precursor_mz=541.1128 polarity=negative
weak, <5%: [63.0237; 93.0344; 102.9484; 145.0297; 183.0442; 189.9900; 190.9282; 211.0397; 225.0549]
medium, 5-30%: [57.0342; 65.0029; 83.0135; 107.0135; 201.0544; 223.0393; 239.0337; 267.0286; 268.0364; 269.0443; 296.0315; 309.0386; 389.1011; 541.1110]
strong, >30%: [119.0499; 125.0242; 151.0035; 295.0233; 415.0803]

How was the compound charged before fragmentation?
[M-H]-
Suggest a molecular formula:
C30H22O10
Write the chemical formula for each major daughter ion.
415.0803 C24H15O7-, 151.0035 C7H3O4-, 125.0242 C6H5O3-
What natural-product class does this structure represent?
Shikimates and Phenylpropanoids / Flavonoids / Flavanones
SMILES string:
c12c(c(O)cc(O)c1C1C(=O)c3c(O)cc(O)cc3OC1c1ccc(O)cc1)C(=O)CC(c1ccc(O)cc1)O2
Genus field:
Garcinia
Instrument:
Orbitrap ID-X
Which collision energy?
merged NCE 20/30/60
